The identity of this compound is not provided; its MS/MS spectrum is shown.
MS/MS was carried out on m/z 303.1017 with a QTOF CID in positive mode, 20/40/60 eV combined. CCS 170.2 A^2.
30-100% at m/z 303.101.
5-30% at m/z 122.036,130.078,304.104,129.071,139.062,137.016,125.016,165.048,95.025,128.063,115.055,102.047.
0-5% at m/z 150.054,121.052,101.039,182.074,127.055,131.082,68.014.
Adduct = [M+H]+
Neutral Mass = 302.0934
Precursor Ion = C15H16ClN4O+
Fragments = 165.048 C10H10Cl+; 139.062 C5H7N4O+; 137.016 C8H6Cl+; 130.078 C10H10+; 129.071 C10H9+; 128.063 C10H8+; 125.016 C7H6Cl+; 122.036 C5H4N3O+
Diagnostic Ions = 125.016 = chlorobenzyl
Formula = C15H15ClN4O
Rdbe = 10
Groups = amide; aniline nitrogen; benzene ring; pyrimidine; aryl chloride
Smiles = Nc1ncncc1C(=O)NCC1(c2cccc(Cl)c2)CC1
